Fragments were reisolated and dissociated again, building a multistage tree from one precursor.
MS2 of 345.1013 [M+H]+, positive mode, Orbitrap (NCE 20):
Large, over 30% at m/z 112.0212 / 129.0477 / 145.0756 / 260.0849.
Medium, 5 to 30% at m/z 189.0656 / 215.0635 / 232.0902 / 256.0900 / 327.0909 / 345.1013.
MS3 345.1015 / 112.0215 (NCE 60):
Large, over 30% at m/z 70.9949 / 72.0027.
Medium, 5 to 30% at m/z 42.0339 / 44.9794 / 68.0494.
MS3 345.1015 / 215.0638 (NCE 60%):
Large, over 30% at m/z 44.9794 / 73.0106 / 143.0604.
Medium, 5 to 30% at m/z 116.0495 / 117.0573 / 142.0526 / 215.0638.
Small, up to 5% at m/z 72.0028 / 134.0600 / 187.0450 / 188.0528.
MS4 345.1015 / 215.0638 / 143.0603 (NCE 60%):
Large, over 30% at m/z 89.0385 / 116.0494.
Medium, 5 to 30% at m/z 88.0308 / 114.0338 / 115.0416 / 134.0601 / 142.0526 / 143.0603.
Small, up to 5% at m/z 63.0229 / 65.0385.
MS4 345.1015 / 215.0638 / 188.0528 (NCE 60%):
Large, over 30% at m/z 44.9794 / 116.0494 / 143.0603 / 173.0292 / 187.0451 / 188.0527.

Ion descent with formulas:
C16H17N4O3S+, minus C11H11N3O3 gives C5H6NS+
{"formula": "C16H16N4O3S", "smiles": "Cc1csc(CNC(=O)C2CC(C(=O)O)=NN2c2ccccc2)n1"}
